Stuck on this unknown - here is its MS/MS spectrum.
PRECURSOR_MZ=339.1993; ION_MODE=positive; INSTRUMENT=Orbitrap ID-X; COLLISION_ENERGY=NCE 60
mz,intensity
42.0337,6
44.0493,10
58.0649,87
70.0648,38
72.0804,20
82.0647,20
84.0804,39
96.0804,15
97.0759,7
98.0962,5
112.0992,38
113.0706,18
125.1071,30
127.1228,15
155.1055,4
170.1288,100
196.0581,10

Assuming [M+H]+, subtracting the adduct gives 339.1993 - 1.0073 = 338.1920 Da for the neutral.
The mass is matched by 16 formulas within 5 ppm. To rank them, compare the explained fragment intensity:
C12H22N10O2 -2.1 ppm, 100%
C14H25F3N4O2 -2.8 ppm, 100%
C11H26N6O6 +1.9 ppm, 98%
NOTE: C14H25F3N4O2 and C12H22N10O2 tie on coverage -> reporting C14H25F3N4O2 (-2.8 ppm, RDBE 3)
My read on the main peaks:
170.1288 C8H16N3O+, loss of C6H10F3NO
125.1071 C7H13N2+, loss of C7H13F3N2O2
112.0992 C6H12N2+, loss of C8H14F3N2O2
84.0804 C5H10N+, loss of C9H16F3N3O2; tetrahydropyridinium (piperidine type)
82.0647 C5H8N+, loss of C9H18F3N3O2
70.0648 C4H8N+, loss of C10H18F3N3O2
58.0649 C3H8N+, loss of C11H18F3N3O2
Product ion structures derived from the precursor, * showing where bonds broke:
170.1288 *C(=O)NCC1CN(C)CCN1C
125.1071 *CC1CN(C)CCN1C
112.0992 *C1CN(C)CCN1C
70.0648 *CCN(C)C*
The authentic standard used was N-[(1,4-dimethylpiperazin-2-yl)methyl]-4-hydroxy-4-(trifluoromethyl)piperidine-1-carboxamide, C14H25F3N4O2, SMILES CN1CCN(C)C(CNC(=O)N2CCC(O)(C(F)(F)F)CC2)C1.
